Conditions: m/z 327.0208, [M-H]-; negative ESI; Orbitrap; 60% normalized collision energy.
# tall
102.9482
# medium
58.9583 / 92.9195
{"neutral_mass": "328.0285", "formula": "C13H13ClN2O4S", "precursor_ion": "C13H12ClN2O4S-"}
